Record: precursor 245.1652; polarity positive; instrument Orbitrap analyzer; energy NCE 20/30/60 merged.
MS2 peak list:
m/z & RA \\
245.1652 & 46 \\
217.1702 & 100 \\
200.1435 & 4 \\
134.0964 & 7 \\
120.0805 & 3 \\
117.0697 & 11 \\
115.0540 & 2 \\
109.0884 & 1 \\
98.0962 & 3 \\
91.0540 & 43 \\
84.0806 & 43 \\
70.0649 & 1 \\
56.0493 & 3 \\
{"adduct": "[M+H]+", "formula": "C15H20N2O", "np_class": "Alkaloids / Lysine alkaloids", "smiles": "O=C1NC(Cc2ccccc2)CN2CCCCC12", "name": "Verruculotoxin", "reported_from": "Talaromyces verruculosus"}
